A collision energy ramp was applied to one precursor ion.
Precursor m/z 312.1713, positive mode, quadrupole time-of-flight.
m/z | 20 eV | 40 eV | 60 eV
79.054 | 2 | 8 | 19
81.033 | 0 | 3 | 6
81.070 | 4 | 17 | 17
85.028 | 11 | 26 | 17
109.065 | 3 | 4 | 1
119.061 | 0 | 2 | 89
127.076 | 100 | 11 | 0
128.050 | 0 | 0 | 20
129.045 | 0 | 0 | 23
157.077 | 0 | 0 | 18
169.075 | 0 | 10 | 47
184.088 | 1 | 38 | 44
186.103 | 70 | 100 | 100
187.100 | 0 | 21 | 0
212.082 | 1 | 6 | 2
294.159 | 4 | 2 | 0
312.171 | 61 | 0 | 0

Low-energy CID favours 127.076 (C7H11O2+), whereas high-energy CID favours 186.103 (C11H12N3+).
Adduct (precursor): [M+H]+
Determine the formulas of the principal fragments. 187.100 C12H13NO+; 186.103 C11H12N3+; 184.088 C11H10N3+; 169.075 C11H9N2+; 157.077 C10H9N2+; 128.050 C9H6N+; 127.076 C7H11O2+; 85.028 C4H5O2+
What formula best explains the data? C18H21N3O2
Known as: N-[4-(4-methylpyrimidin-2-yl)phenyl]-3-(oxolan-2-yl)propanamide
2D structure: Cc1ccnc(-c2ccc(NC(=O)CCC3CCCO3)cc2)n1
